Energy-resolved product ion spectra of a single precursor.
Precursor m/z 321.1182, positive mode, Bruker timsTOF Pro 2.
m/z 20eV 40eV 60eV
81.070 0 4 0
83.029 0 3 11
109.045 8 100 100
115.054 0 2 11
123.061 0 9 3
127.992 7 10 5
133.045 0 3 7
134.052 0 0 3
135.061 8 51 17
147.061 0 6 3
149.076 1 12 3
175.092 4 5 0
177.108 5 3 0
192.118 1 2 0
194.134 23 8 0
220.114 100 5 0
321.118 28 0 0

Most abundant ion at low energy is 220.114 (C13H15FNO+); at high energy it is 109.045 (C7H6F+).
Question: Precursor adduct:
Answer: [M+H]+
Question: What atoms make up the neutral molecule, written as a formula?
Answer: C15H17FN4OS
Question: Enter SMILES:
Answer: O=C(Nc1nncs1)N1CCC(Cc2cccc(F)c2)CC1
